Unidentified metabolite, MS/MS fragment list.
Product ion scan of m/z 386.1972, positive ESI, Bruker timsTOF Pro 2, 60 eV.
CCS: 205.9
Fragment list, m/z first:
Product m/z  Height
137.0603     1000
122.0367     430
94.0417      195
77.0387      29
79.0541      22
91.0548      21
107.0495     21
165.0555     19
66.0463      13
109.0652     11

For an [M+H]+ ion, the uncharged species has mass 386.1972 - 1.0073 = 385.1899 Da.
Formula: C22H27NO5, +2.6 ppm, RDBE 10 (one of 62 candidates at 10 ppm).
Interpretation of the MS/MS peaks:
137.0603 C8H9O2+, loss of C14H19NO3
122.0367 C7H6O2+, loss of C15H22NO3
94.0417 C6H6O+, loss of C16H22NO4
Bond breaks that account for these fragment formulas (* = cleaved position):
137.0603 *c1cc(OC)cc(OC)c1
This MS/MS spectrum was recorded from COc1cc(OC)cc(C(=O)NCc2ccc(OC3CCCC3)c(OC)c2)c1, which has the formula C22H27NO5.
